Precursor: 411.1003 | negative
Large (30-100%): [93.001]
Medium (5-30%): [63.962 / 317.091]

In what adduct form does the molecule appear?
[M-H]-
Give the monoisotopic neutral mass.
412.1068
Possible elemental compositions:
C11H22Cl2N10OS (0.0 ppm), C19H19F3N2O3S (+1.8 ppm), C17H30ClO3PS2 (+3.2 ppm), C16H19Cl2FN8 (-4.4 ppm); 120 CHNOPSFCl formulas within 5 ppm
Anyone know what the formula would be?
C19H19F3N2O3S
Detected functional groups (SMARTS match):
amide, aniline nitrogen, sulfonamide, benzene ring, trifluoromethyl
Best-matching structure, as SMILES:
CCS(=O)(=O)N1CCCc2cc(NC(=O)c3ccccc3C(F)(F)F)ccc21
Which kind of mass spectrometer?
Orbitrap ID-X
Which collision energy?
NCE 20%
